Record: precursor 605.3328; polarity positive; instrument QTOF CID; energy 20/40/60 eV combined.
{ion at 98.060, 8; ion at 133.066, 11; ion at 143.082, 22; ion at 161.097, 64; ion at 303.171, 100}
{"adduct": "[2M+H]+", "formula": "C17H22N2O3", "fragments": "303.171 C17H23N2O3+; 161.097 C11H13O+; 143.082 C6H11N2O2+; 133.066 C9H9O+; 98.060 C5H8NO+", "rdbe": "8", "smiles": "COc1cccc(C2(NC(=O)C3CCC(=O)N3C)CCC2)c1"}
